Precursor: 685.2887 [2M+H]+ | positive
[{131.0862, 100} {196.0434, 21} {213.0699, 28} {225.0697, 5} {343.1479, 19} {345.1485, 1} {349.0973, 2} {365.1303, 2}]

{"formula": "C19H22N2O2S", "fragments": "196.0434 C9H10NO2S+; 131.0862 C10H11+", "smiles": "CS(=O)c1ccc(CNC(=O)NCc2ccc3c(c2)CCC3)cc1", "instrument": "Bruker timsTOF Pro 2", "collision_energy": "40 eV", "ccs": "246.9"}
